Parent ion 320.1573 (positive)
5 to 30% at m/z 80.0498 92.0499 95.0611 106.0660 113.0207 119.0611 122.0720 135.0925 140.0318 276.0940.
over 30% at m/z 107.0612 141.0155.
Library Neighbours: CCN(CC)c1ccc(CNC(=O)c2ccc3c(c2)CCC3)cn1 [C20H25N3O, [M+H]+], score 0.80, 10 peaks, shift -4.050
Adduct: [M+H]+
Formula: C17H19F2N3O
Fragments: 141.0155 C7H3F2O+, 113.0207 C6H3F2+, 80.0498 C5H6N+
Smiles: CCN(CC)c1ccc(CNC(=O)c2ccc(F)cc2F)cn1
Instrument: Bruker timsTOF Pro 2
Collision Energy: 60 eV
Ccs: 179.0
